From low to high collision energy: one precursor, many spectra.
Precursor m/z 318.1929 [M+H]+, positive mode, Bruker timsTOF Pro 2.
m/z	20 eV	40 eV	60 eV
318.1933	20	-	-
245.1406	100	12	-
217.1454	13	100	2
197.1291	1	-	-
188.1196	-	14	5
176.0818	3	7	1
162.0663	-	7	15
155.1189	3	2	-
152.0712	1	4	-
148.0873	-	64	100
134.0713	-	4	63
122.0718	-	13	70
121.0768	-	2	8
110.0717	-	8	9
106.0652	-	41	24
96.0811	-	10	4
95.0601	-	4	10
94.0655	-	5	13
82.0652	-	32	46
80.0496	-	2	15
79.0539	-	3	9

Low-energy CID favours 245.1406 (C13H17N4O+), whereas high-energy CID favours 148.0873 (C8H10N3+).
Q: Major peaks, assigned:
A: 245.1406 C13H17N4O+; 217.1454 C12H17N4+; 188.1196 C11H14N3+; 162.0663 C8H8N3O+; 148.0873 C8H10N3+; 134.0713 C7H8N3+; 122.0718 C6H8N3+; 106.0652 C7H8N+
Q: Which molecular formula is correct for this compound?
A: C16H23N5O2
Q: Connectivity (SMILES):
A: Cc1c(-c2cc(CN3CCCC3C(=O)N(C)C)on2)cnn1C
